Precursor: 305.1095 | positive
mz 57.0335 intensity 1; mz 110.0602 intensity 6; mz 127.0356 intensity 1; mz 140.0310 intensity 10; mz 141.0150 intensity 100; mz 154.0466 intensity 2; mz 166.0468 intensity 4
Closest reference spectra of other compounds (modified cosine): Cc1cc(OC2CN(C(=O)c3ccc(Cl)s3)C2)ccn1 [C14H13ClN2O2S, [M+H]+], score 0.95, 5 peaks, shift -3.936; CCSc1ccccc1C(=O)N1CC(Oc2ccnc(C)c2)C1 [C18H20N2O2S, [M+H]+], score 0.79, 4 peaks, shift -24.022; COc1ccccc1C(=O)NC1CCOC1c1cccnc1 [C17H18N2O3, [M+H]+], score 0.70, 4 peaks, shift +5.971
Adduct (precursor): [M+H]+
Formula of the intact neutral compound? C16H14F2N2O2
Instrument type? Orbitrap ID-X
Collision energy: NCE 60%
